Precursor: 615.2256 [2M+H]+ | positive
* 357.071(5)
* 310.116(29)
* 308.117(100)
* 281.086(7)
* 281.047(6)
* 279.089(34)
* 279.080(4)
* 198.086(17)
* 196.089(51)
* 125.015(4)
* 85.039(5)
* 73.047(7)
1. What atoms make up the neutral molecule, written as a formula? C15H18ClN3O2
2. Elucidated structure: O=C1NCC(C(=O)N2CCCC2Cc2ccccc2Cl)N1
3. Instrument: Bruker timsTOF Pro 2
4. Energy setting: stepped 20/40/60 eV
5. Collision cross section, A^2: 229.2
